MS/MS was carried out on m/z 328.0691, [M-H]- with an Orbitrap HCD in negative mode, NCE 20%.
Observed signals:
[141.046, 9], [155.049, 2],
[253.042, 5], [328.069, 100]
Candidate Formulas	C10H7F4N9 (+1.0 ppm), C15H15N5S2 (-1.6 ppm), C10H16FNO10 (+1.7 ppm); 35 CHNOPSFCl formulas within 5 ppm
Formula	C15H15N5S2
Fragments	253.042 C12H7N5S-
Smiles	CCCSCc1nnc2sc(-c3cc4ccccc4[nH]3)nn12
